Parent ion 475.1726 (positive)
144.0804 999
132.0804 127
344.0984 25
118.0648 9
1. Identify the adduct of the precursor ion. [M+H]+
2. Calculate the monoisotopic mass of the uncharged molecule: 474.1647
3. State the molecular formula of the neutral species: C24H30N2O4S2
4. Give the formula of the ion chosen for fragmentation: C24H31N2O4S2+
5. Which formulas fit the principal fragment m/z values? 144.0804 C10H10N+, 132.0804 C9H10N+
6. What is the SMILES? CC(C)(C)c1ccc(S(=O)(=O)C2CS(=O)(=O)CC2NCCc2c[nH]c3ccccc23)cc1
7. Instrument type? Orbitrap ID-X
8. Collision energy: NCE 30%
